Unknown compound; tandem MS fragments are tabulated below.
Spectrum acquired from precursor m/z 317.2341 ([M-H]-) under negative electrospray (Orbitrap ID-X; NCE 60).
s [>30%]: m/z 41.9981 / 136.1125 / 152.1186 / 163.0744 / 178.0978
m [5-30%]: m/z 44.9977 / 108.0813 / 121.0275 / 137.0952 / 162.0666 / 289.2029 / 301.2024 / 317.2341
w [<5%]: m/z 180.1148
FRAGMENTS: 178.0978 C9H12N3O-; 163.0744 C8H9N3O-; 152.1186 C8H14N3-; 136.1125 C9H14N-; 41.9981 CNO-
DIAGNOSTIC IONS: 41.9981 = cyanate
FORMULA: C18H30N4O
RDBE: 6
GROUPS: urea; piperidine; pyrazole
SMILES: CC1CCN(C(=O)Nc2cc(C(C)(C)C)nn2C)CC12CCC2
